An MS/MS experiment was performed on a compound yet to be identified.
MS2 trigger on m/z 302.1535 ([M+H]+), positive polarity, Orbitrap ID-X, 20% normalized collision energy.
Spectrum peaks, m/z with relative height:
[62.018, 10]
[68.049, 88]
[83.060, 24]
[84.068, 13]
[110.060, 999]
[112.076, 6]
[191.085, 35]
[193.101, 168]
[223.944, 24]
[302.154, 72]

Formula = C13H23N3O3S
Groups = tertiary amine, sulfonamide, piperazine
Smiles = n1oc(C)c(CN2CCN(S(=O)(=O)CCC)CC2)c1C
